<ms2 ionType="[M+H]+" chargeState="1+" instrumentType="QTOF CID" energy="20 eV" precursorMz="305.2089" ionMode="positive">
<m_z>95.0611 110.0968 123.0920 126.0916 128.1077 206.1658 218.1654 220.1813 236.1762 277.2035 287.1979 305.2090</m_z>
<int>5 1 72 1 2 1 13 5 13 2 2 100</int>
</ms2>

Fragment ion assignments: 236.1762 C13H22N3O+, 220.1813 C13H22N3+, 218.1654 C13H20N3+, 123.0920 C7H11N2+, 95.0611 C5H7N2+. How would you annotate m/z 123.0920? C7H11N2+. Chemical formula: C15H24N6O. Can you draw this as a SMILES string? CCn1cc(CCN2CCCC(O)(Cn3ccnn3)C2)cn1.
